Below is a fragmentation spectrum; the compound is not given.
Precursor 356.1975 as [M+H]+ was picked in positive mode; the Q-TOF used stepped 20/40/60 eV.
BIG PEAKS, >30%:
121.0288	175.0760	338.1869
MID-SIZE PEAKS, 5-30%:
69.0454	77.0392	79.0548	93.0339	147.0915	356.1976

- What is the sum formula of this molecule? C20H25N3O3
- Suggested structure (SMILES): O=C(NC1CC(Cn2cccn2)CC1O)c1ccc(OC2CCC2)cc1
- Known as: rac-4-cyclobutoxy-N-[(1R,2R)-2-hydroxy-4-[(1H-pyrazol-1-yl)methyl]cyclopentyl]benzamide
